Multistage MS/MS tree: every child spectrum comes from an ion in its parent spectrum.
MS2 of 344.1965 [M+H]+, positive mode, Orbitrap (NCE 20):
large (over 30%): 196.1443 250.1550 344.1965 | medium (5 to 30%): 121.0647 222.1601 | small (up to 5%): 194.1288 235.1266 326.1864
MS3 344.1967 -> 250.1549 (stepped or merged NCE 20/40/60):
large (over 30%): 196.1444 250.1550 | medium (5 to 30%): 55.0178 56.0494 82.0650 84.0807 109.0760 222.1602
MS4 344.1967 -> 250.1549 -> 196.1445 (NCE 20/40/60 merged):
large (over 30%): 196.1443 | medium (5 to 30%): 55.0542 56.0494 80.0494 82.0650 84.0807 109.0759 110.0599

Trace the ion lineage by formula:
C19H26N3O3+ -(C6H6O)-> C13H20N3O2+ -(C3H2O)-> C10H18N3O+
1. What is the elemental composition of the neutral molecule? C19H25N3O3
2. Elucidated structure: CC(Oc1ccccc1)C(=O)N1CCC(c2nnc(C(C)C)o2)CC1
